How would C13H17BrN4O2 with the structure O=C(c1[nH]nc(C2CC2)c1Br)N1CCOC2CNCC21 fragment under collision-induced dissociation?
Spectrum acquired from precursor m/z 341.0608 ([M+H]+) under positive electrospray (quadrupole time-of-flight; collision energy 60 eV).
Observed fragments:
212.966:100 78.047:74 105.034:39 77.039:30 156.929:16 105.046:15 130.913:14 130.949:12 183.951:11 129.102:6 78.011:6 94.067:5 169.938:5 211.982:4 112.076:4 83.062:4 157.958:4 213.961:3 118.065:3
